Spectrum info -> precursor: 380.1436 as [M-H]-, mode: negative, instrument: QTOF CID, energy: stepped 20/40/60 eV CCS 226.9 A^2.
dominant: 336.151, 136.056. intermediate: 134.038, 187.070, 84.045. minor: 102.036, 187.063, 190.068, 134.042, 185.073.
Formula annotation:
C21H20FN3O3
Connectivity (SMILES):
O=C(O)C(c1ccc(F)cc1)N1CCC(c2nc(-c3ccccc3)no2)CC1
